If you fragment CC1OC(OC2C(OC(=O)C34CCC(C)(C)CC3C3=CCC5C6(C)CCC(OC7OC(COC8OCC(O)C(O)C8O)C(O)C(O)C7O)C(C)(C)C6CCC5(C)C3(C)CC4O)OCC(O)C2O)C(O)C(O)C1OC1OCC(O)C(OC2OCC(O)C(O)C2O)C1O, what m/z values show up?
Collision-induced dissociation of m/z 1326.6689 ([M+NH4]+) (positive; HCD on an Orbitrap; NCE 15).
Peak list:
strong (>30%): 243.0859 279.1080 437.3413 455.3515
medium (5-30%): 111.0440 225.0761 265.0910 295.1029
